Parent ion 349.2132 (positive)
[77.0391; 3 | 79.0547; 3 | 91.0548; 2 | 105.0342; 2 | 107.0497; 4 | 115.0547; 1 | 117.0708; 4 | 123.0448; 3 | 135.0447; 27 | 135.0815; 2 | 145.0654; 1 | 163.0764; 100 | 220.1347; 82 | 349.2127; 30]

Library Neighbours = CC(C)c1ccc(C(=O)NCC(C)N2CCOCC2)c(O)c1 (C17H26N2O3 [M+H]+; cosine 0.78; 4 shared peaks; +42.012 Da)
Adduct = [M+H]+
Candidate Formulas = C20H24N6 (-0.9 ppm), C19H28N2O4 (+2.9 ppm), C17H30F2N2OS (+3.5 ppm), C14H29ClN6O2 (+5.4 ppm), C12H25FN8O3 (+7.3 ppm); 31 CHNOPSFCl formulas within 10 ppm
Formula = C19H28N2O4
Precursor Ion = C19H29N2O4+
Fragments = 220.1347 C13H18NO2+, 163.0764 C10H11O2+, 135.0447 C8H7O2+, 117.0708 C9H9+, 107.0497 C7H7O+, 77.0391 C6H5+
Rdbe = 7
Smiles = c1ccc2c(c1CNC(C)(C)C(=O)N1CCC(O)CC1)OCCCO2
Name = 2-{[(3,4-dihydro-2H-1,5-benzodioxepin-6-yl)methyl]amino}-1-(4-hydroxypiperidin-1-yl)-2-methylpropan-1-one
Instrument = Bruker timsTOF Pro 2
Collision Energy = stepped 20/40/60 eV
Ccs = 187.5
